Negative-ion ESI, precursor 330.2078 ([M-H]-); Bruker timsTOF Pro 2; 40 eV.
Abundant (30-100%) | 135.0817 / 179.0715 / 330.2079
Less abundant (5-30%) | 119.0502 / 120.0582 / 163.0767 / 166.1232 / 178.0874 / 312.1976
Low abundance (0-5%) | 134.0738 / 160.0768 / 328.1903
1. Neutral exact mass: 331.2147
2. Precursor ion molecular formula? C20H28NO3-
3. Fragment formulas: 312.1976 C20H26NO2-; 178.0874 C10H12NO2-; 135.0817 C9H11O-; 120.0582 C8H8O-; 119.0502 C8H7O-
4. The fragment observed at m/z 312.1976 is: C20H26NO2-
5. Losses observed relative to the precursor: H2O (water) to 312.1976
6. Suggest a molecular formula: C20H29NO3
7. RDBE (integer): 7
8. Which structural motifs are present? amide; phenol; alcohol; benzene ring; pyrrolidine
9. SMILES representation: CC(C)c1ccc(C(=O)N2CCCC2C2CCCCC2O)c(O)c1
